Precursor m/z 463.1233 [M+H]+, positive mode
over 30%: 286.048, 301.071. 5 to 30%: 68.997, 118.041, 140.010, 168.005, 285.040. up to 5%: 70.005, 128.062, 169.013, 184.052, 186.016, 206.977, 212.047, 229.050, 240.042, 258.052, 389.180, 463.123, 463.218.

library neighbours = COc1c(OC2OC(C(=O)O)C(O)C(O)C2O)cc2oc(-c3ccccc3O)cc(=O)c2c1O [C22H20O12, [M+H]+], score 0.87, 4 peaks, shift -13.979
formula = C22H22O11
fragments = 301.071 C16H13O6+, 286.048 C15H10O6+, 285.040 C15H9O6+, 240.042 C14H8O4+, 68.997 C3HO2+
np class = Shikimates and Phenylpropanoids; Isoflavonoids
groups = phenol; alcohol; methoxy; glycoside; benzene ring
name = Tectoridin
smiles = COc1c(OC2OC(CO)C(O)C(O)C2O)cc2occ(-c3ccc(O)cc3)c(=O)c2c1O
main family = Iridaceae
instrument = Orbitrap ID-X, MSn scans merged into one pseudo-MS2
collision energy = NCE 15/20/40/60 merged
